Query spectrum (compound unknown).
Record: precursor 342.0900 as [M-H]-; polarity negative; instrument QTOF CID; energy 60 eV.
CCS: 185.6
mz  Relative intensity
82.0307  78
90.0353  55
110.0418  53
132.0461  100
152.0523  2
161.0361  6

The [M-H]- assignment implies a neutral mass of 342.0900 + 1.0073 = 343.0973 Da.
Taking C17H14FN3O4 from the 81 candidates at 10 ppm (+1.3 ppm error, RDBE 12).
With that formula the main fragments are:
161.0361 C8H5N2O2-, loss of C9H8FNO2
110.0418 C6H5FN-, loss of C11H8N2O4
90.0353 C6H4N-, loss of C11H9FN2O4
Rough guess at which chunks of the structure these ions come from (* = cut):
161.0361 *Nc1ccc2c(c1)oc(=O)n2C
110.0418 *Nc1ccc(F)c(*)c1
Structure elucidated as CC(=O)Nc1ccc(F)c(C(=O)Nc2ccc3c(c2)oc(=O)n3C)c1; its formula is C17H14FN3O4.
